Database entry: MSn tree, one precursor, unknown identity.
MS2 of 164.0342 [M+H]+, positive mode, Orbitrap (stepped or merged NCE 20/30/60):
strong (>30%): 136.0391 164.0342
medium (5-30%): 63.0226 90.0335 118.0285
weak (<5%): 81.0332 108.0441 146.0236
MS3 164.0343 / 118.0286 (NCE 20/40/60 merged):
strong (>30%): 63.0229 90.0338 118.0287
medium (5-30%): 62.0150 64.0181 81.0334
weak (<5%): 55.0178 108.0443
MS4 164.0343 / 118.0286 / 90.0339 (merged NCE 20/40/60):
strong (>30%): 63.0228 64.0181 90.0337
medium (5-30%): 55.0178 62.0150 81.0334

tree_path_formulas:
C8H6NO3+, minus CH2O2 gives C7H4NO+, minus CO gives C6H4N+
formula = C8H5NO3
smiles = O=C(O)c1nccc2occc12
name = furo[3,2-c]pyridine-4-carboxylic acid
